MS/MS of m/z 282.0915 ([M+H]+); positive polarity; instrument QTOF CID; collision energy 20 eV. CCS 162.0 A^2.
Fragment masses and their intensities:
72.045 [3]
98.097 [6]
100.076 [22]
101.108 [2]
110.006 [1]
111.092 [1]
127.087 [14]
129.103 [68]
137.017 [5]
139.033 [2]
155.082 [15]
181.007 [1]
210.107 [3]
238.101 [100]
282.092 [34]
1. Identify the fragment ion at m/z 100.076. C5H10NO+
2. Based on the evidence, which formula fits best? C12H15N3O3S
3. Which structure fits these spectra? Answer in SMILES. CCN(CC)C(=O)Cn1nc(-c2cccs2)oc1=O
4. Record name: N,N-diethyl-2-[2-oxo-5-(thiophen-2-yl)-2,3-dihydro-1,3,4-oxadiazol-3-yl]acetamide
